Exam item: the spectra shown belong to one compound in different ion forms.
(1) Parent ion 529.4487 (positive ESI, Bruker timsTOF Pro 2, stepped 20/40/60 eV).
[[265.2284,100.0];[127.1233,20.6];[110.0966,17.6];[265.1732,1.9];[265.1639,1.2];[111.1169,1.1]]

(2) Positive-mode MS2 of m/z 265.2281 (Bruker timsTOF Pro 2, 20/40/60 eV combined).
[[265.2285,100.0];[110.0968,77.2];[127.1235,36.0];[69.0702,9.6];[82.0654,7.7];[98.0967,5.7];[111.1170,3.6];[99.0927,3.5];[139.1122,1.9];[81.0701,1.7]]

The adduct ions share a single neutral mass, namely 264.2207 from 529.4487 as [2M+H]+; 264.2208 from 265.2281 as [M+H]+.
1. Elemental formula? C16H28N2O
2. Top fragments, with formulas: from the [2M+H]+ precursor, 265.2284 C16H29N2O+; 127.1233 C7H15N2+; 110.0966 C7H12N+
3. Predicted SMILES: O=C(CC1CCCCCC1)N1CCC2(CCCN2)C1
